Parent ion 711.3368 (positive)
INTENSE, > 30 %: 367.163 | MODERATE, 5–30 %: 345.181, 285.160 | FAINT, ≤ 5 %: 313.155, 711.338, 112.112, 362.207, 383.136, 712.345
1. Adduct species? [2M+Na]+
2. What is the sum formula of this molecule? C19H24N2O4
3. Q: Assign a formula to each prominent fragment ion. 367.163 C19H24N2NaO4+; 313.155 C18H21N2O3+; 285.160 C17H21N2O2+
4. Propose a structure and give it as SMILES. COC(=O)C1(NC(=O)CC2C(=O)Nc3ccccc32)CCCCCC1
5. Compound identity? methyl 1-[2-(2-oxo-2,3-dihydro-1H-indol-3-yl)acetamido]cycloheptane-1-carboxylate
6. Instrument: Bruker timsTOF Pro 2
7. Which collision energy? 20/40/60 eV combined
8. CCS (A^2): 247.7
